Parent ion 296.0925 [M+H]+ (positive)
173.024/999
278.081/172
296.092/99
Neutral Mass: 295.0845
Candidate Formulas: C7H17ClF3N5S (+2.4 ppm), C17H13NO4 (+2.6 ppm), C11H14N5O3P (+6.1 ppm); 41 CHNOPSFCl formulas within 10 ppm
Formula: C17H13NO4
Precursor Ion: C17H14NO4+
Fragments: 278.081 C17H12NO3+, 173.024 C10H5O3+
Smiles: COc1cccc(NC(=O)c2cc3ccccc3oc2=O)c1
Instrument: Bruker timsTOF Pro 2
Collision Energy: 20 eV
Ccs: 166.3
